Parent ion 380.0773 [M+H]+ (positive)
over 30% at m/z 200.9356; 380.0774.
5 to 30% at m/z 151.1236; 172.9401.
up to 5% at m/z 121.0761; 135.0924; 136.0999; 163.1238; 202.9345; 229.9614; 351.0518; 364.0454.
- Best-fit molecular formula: C17H19BrFN3O
- Tentative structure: CC(C)c1nc2c(n1C)CCN(C(=O)c1cc(Br)ccc1F)C2
- State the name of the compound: 5-(5-bromo-2-fluorobenzoyl)-1-methyl-2-(propan-2-yl)-1H,4H,5H,6H,7H-imidazo[4,5-c]pyridine
- MS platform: Bruker timsTOF Pro 2
- Which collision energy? 20/40/60 eV combined
- CCS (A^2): 186.2
